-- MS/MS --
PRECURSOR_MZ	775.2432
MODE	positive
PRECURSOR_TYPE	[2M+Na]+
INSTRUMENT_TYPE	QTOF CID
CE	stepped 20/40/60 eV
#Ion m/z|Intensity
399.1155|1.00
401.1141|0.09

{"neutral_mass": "376.1257", "formula": "C19H21FN2O3S"}
